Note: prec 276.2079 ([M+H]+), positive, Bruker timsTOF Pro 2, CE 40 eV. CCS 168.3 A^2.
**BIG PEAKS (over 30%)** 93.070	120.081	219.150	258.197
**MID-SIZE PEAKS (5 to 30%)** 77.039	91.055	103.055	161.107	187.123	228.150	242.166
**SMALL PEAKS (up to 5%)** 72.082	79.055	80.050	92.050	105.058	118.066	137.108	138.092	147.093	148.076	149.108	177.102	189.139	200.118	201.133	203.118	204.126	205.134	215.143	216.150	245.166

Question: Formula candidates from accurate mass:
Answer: C14H30NO2P (-2.9 ppm), C16H25N3O (+3.1 ppm), C15H30ClNO (-3.5 ppm), C9H22FN9 (+8.7 ppm); 6 CHNOPSFCl formulas within 10 ppm
Question: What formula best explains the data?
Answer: C16H25N3O
Question: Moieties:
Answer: amide, tertiary amine, pyridine, piperazine
Question: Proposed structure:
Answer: CC(C)c1cccc(C(=O)N2CC(C)N(C)C(C)C2)n1
